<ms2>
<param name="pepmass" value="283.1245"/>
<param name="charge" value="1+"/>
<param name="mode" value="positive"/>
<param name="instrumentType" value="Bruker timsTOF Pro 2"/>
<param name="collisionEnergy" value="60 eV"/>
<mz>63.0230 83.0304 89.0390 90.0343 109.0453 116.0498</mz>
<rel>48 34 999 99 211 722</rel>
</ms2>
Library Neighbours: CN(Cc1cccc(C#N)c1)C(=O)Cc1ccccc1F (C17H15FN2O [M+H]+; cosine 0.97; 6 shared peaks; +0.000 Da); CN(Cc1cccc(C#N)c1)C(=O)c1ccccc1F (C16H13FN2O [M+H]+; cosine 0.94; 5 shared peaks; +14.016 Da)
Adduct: [M+H]+
Formula: C17H15FN2O
Precursor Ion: C17H16FN2O+
Diagnostic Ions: 109.0453 = fluorobenzyl
Groups: amide, nitrile, benzene ring, aryl fluoride
Smiles: c1cc(F)ccc1CC(=O)N(C)Cc1cccc(C#N)c1
